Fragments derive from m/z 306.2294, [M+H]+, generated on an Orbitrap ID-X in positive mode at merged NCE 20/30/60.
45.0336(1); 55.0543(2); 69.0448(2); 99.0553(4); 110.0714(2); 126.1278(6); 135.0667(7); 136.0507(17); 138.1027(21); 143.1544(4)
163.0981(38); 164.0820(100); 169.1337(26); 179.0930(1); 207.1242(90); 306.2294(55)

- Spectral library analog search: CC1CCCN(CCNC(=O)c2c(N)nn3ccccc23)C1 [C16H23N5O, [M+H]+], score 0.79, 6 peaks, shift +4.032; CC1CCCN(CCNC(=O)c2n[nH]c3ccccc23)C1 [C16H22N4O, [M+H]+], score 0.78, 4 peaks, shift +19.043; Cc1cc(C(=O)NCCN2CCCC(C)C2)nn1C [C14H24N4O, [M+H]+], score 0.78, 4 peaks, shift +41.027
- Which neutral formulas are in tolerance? C16H27N5O (+1.8 ppm), C13H28FN5O2 (-1.9 ppm), C16H35NS2 (+3.4 ppm); 5 CHNOPSFCl formulas within 5 ppm
- What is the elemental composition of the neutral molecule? C16H27N5O
- What's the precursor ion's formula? C16H28N5O+
- Identify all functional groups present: amide; tertiary amine; piperidine; pyrazole
- Suggested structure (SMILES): Cc1nn2c(c1C(=O)NCCN1CCCC(C)C1)NCCC2
